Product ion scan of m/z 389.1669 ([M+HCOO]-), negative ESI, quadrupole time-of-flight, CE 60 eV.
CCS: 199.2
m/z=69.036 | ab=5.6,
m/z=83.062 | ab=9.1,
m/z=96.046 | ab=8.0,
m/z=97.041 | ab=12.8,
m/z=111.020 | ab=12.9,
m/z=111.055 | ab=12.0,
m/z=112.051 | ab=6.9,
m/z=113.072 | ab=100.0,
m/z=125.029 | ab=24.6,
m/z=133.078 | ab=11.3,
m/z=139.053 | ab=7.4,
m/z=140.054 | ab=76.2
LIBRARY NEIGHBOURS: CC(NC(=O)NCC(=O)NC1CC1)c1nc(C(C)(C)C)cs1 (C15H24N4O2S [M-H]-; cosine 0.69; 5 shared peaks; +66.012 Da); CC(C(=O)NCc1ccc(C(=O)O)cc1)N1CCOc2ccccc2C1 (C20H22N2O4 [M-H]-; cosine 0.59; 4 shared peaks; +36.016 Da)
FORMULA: C15H25FN4O2S
FRAGMENTS: 140.054 C7H10NS-, 133.078 C5H10FN2O-, 113.072 C5H9N2O-, 111.055 C5H7N2O-, 111.020 C4H3N2O2-, 97.041 C4H5N2O-, 96.046 C5H6NO-, 83.062 C4H7N2-
SMILES: CC(NC(=O)NC(C)c1nc(C(C)(C)C)cs1)C(=O)NCCF
